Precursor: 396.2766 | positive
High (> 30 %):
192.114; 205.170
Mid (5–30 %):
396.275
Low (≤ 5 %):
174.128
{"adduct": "[M+H]+", "formula": "C23H33N5O", "rdbe": "10", "smiles": "Cc1cn2c(n1)C(CNC(=O)N(C)C1CCCN(Cc3ccccc3)C1)CCC2", "name": "1-(1-benzylpiperidin-3-yl)-1-methyl-3-({2-methyl-5H,6H,7H,8H-imidazo[1,2-a]pyridin-8-yl}methyl)urea", "instrument": "Bruker timsTOF Pro 2", "collision_energy": "20 eV", "ccs": "199.3"}
